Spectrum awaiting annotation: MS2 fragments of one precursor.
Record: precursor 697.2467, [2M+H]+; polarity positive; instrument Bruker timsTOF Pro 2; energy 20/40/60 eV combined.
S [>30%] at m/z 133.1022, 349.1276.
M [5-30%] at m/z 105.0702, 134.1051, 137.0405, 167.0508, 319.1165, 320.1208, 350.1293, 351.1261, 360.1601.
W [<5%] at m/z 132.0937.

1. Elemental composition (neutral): C19H21FO3S
2. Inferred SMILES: c1(F)cc2c(c(CS(=O)Cc3ccc(C(C)C)cc3)c1)OCOC2
